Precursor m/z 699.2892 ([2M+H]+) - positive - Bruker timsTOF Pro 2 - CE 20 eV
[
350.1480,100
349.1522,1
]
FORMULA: C18H18F3N3O
